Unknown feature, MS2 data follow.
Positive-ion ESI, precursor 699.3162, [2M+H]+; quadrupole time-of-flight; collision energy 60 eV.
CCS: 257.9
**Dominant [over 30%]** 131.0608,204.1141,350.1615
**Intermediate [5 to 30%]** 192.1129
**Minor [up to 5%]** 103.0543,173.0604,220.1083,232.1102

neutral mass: 349.1539
precursor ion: C38H39N10O4+
fragments: 350.1615 C19H20N5O2+, 204.1141 C11H14N3O+, 131.0608 C8H7N2+
formula: C19H19N5O2
rdbe: 13
smiles: O=C(Cn1ncc2ccccc21)Nc1cccc(N2CCCNC2=O)c1
